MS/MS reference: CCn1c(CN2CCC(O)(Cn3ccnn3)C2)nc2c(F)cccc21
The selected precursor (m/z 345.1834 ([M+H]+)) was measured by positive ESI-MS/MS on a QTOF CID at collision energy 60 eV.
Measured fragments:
m/z (Th): 177.0825,165.0823,149.0514,137.0515,136.0560,112.0760,110.0424,109.0451,98.0600,96.0809,95.0727,94.0651,84.0444,82.0652
I(rel): 21,9,21,22,10,30,10,19,20,100,9,10,11,20
Ion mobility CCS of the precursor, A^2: 176.1
